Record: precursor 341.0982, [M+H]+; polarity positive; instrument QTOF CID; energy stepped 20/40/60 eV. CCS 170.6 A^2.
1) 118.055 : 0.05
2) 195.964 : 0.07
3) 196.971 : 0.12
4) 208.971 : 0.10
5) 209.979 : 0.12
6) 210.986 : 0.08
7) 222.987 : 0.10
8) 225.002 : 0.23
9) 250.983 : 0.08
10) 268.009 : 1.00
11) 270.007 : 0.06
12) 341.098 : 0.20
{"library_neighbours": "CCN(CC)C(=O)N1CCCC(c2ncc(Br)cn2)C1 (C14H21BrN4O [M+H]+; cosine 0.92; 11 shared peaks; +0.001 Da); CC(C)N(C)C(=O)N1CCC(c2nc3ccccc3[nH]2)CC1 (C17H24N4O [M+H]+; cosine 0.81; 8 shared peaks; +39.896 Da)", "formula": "C14H21BrN4O", "smiles": "CC(C)N(C)C(=O)N1CCCC(c2ncc(Br)cn2)C1"}
